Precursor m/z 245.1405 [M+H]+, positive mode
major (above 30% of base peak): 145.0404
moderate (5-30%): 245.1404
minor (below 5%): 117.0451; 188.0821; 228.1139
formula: C13H16N4O
smiles: CC1CNCCN1C(=O)c1cccc2cn[nH]c12
name: 7-(2-methylpiperazine-1-carbonyl)-1H-indazole
instrument: Bruker timsTOF Pro 2
collision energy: 20 eV
